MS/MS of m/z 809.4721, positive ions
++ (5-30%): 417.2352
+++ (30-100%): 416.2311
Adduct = [2M+Na]+
Neutral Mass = 393.2416
Formula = C24H31N3O2
Instrument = Bruker timsTOF Pro 2
Collision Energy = 20 eV
Ccs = 282.6
